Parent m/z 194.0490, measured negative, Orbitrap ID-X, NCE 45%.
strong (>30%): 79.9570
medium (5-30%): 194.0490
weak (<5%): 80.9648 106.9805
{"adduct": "[M-H]-", "neutral_mass": "195.0565", "neutral_losses": "C4H9NO (morpholine) to 106.9805", "formula": "C6H13NO4S", "rdbe": "1", "groups": "tertiary amine, sulfonic acid, morpholine", "smiles": "O=S(=O)(O)CCN1CCOCC1", "name": "MES"}
